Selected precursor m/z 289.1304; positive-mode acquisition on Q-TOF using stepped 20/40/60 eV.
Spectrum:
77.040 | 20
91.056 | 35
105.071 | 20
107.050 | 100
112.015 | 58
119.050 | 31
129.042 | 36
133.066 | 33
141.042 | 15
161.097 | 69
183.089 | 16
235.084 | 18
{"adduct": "[M+H]+", "formula": "C14H16N4O3", "smiles": "O=C(NCc1ccccc1OC1CCC1)c1nc(=O)[nH][nH]1"}
